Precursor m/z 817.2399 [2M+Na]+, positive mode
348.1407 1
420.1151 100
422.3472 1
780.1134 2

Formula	C18H18F3N3O4
Instrument	Bruker timsTOF Pro 2
Collision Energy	20/40/60 eV combined
Ccs	275.2
